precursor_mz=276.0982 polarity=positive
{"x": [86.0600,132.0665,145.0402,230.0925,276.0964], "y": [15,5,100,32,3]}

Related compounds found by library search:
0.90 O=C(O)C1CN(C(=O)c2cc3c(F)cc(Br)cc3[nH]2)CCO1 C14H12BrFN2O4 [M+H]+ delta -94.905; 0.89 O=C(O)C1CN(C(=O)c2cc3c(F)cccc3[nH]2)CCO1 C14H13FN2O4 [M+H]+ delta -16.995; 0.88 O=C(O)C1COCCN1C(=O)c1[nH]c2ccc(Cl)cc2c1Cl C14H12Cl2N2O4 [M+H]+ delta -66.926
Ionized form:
[M+H]+
Neutral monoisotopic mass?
275.0906
Candidate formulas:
C13H13N3O4 (+1.2 ppm), C9H17F3NO3P (+4.0 ppm), C8H19FNO6P (-9.0 ppm); 28 CHNOPSFCl formulas within 10 ppm
Formula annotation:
C13H13N3O4
Compound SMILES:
O=C(O)C1COCCN1C(=O)c1n[nH]c2ccccc12
Instrument:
Bruker timsTOF Pro 2
Energy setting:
20 eV
Collision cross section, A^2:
158.3
